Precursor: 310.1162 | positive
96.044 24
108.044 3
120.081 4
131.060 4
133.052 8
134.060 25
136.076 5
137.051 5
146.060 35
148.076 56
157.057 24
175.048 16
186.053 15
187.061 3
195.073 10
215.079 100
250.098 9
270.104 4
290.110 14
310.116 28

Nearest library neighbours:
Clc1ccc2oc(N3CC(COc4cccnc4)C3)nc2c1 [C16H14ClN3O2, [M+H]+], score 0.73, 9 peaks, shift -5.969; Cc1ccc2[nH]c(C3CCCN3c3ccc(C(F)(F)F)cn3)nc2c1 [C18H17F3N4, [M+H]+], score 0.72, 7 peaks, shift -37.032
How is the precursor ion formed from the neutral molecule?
[M+H]+
Candidate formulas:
C15H14F3N3O (+0.1 ppm), C10H20N3O6P (-0.2 ppm), C10H12FN9O2 (-2.8 ppm), C18H13F2N3 (+3.8 ppm), C11H16N7O2P (-4.5 ppm); 18 CHNOPSFCl formulas within 5 ppm
Write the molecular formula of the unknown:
C15H14F3N3O
Which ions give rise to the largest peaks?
215.079 C10H10F3N2+; 186.053 C9H7F3N+; 175.048 C7H6F3N2+; 157.057 C7H7F2N2+; 148.076 C9H10NO+; 146.060 C9H8NO+; 134.060 C8H8NO+; 96.044 C5H6NO+
Functional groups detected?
pyridine; trifluoromethyl
Connectivity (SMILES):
FC(F)(F)c1cccnc1N1CC(COc2cccnc2)C1
Instrument:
Orbitrap ID-X
Collision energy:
NCE 30%
